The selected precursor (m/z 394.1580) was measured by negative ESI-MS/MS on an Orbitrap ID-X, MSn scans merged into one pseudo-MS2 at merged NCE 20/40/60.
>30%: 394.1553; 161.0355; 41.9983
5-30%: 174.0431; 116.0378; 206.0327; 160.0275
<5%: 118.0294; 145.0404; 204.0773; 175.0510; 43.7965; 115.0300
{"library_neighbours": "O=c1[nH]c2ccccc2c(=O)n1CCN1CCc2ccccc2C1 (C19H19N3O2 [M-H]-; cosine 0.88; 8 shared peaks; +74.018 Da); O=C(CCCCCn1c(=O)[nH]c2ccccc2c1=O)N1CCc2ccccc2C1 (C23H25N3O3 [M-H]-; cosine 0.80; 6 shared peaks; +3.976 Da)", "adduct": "[M-H]-", "neutral_mass": "395.1645", "candidate_formulas": "C15H27F5NO3P (+1.0 ppm), C10H25F3N7O4P (-1.3 ppm), C22H22FN3O3 (+1.9 ppm), C19H27Cl2N5 (+2.3 ppm), C12H23F2N9O2S (-2.7 ppm); 49 CHNOPSFCl formulas within 5 ppm", "formula": "C22H22FN3O3", "diagnostic_ions": "41.9983 = cyanate", "class": "Carbonyl compounds", "smiles": "O=C(c1ccc(F)cc1)C1CCN(CCn2c(=O)[nH]c3ccccc3c2=O)CC1", "name": "Ketanserin"}
